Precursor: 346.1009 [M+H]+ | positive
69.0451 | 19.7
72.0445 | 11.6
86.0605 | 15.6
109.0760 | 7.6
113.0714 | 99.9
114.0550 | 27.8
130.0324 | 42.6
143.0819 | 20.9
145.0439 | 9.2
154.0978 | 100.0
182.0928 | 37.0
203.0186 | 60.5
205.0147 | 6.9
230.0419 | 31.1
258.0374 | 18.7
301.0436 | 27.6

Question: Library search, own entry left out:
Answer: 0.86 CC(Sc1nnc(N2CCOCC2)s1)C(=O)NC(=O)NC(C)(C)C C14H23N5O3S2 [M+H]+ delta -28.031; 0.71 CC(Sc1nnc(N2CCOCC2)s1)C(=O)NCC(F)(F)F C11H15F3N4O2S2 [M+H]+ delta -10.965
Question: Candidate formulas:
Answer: C12H17ClFN7S (-0.7 ppm), C13H25Cl2NO3S (+1.2 ppm), C12H19N5O3S2 (+2.0 ppm), C9H15ClF3N7O2 (+2.4 ppm), C14H17F2N3O3S (-6.5 ppm); 85 CHNOPSFCl formulas within 10 ppm
Question: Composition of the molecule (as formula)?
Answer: C12H19N5O3S2
Question: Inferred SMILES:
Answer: CCNC(=O)NC(=O)C(C)Sc1nnc(N2CCOCC2)s1
Question: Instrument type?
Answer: Bruker timsTOF Pro 2
Question: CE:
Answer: 40 eV
Question: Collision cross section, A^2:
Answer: 181.1
